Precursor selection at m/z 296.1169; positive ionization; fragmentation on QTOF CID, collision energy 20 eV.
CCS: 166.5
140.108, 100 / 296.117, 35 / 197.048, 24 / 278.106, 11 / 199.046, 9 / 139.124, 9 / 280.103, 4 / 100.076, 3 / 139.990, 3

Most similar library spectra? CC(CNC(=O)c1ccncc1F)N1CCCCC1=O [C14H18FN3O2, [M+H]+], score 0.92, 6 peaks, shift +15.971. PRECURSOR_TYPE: [M+H]+. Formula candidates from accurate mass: C14H18ClN3O2 (+2.9 ppm), C10H11F2N9 (-3.1 ppm), C12H14FN5O3 (+5.3 ppm); 31 CHNOPSFCl formulas within 10 ppm. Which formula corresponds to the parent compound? C14H18ClN3O2. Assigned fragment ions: 278.106 C14H17ClN3O+; 197.048 C9H10ClN2O+; 140.108 C8H14NO+; 139.124 C8H15N2+; 100.076 C5H10NO+. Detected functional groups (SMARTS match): amide, lactam, pyridine, aryl chloride. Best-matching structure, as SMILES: CC(CNC(=O)c1ccncc1Cl)N1CCCCC1=O.
